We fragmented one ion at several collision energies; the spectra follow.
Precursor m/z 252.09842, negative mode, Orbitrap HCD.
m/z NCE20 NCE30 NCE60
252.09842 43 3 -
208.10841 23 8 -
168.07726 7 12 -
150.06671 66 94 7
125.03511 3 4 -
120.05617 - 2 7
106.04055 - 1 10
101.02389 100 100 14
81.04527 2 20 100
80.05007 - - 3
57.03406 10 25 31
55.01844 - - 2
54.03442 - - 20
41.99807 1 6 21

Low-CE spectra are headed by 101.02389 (C4H5O3-); high-CE spectra are headed by 81.04527 (C4H5N2-).
Question: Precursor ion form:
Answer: [M-H]-
Question: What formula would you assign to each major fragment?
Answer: 208.10841 C10H14N3O2-; 168.07726 C7H10N3O2-; 150.06671 C7H8N3O-; 106.04055 C5H4N3-; 101.02389 C4H5O3-; 81.04527 C4H5N2-; 57.03406 C3H5O-; 54.03442 C3H4N-
Question: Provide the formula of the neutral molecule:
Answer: C11H15N3O4
Question: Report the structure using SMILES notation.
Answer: Cc1cn[nH]c1C(=O)N1CCOCC1CC(=O)O
